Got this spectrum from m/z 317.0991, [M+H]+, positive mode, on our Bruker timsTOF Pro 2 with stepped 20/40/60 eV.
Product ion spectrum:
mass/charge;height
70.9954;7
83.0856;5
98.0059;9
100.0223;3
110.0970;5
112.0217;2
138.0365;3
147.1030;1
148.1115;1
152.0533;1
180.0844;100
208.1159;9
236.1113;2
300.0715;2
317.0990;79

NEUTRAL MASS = 316.0915
PRECURSOR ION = C13H21N2O3S2+
FRAGMENTS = 180.0844 C10H14NS+; 138.0365 C7H8NS+; 98.0059 C4H4NS+; 83.0856 C6H11+
FORMULA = C13H20N2O3S2
GROUPS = amide; sulfone; thiazole
SMILES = CC(C(N)=O)S(=O)(=O)Cc1csc(C2CCCCC2)n1
